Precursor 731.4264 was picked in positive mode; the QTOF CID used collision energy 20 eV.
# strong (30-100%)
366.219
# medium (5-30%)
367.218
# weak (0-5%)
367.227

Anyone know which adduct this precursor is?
[2M+H]+
Chemical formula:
C22H27N3O2
Putative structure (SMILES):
CC(NC(=O)NC1c2ccccc2CC1O)c1cccc(N2CCCC2)c1
